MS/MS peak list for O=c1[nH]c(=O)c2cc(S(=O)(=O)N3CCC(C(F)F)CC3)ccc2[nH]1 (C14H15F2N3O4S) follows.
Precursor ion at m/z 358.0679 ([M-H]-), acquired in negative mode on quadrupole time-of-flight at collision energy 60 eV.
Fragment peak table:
strong: 160.0281
medium: 117.0227
weak: 176.0223
Ion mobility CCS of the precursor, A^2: 177.7
